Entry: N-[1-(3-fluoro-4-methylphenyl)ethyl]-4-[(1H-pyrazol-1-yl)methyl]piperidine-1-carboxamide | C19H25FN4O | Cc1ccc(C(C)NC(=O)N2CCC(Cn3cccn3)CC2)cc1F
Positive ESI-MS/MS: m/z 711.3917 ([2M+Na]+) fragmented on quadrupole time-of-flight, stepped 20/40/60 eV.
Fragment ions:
367.190 100 <C19H25FN4NaO+>; 209.140 10 <C10H17N4O+>; 217.139 2
